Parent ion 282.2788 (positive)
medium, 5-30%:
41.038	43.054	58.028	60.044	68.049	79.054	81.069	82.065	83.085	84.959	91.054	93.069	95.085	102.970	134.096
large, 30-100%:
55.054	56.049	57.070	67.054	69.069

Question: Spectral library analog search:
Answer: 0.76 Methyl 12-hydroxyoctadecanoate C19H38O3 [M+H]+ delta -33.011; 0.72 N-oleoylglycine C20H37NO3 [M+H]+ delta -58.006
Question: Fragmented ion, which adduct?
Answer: [M+H-H2O]+
Question: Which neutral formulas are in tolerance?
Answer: C18H37NO2 (-1.1 ppm)
Question: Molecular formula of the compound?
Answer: C18H37NO2
Question: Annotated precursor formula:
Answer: C18H36NO+
Question: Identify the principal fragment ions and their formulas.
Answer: 67.054 C5H7+; 56.049 C3H6N+; 55.054 C4H7+
Question: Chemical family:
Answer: Amines
Question: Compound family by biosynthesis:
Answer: Fatty acids; Sphingolipids; Sphingoid bases
Question: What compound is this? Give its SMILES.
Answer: CCCCCCCCCCCCCC=CC(O)C(N)CO
Question: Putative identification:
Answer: sphingosine
Question: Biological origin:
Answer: Homo sapiens
Question: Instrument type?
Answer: Orbitrap ID-X
Question: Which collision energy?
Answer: 60% (normalized)
